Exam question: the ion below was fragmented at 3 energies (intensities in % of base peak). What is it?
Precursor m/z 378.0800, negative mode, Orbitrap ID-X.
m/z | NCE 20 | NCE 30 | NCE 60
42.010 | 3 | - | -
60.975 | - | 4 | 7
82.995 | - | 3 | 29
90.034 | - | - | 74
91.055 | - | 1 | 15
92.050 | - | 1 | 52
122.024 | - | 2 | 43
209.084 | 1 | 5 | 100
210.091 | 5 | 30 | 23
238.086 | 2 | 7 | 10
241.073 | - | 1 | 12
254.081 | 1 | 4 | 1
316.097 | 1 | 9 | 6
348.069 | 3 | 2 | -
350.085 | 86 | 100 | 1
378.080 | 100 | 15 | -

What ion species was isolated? [M-H]-
Key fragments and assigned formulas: 350.085 C20H16NO3S-; 241.073 C14H11NO3-; 238.086 C15H12NO2-; 210.091 C14H12NO-; 92.050 C6H6N-; 91.055 C7H7-; 90.034 C6H4N-; 82.995 C4H3S-
Best-fit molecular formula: C21H17NO4S
Tentative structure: Cc1ccc(C(=O)Nc2cccc(C(=O)OCC(=O)c3cccs3)c2)cc1
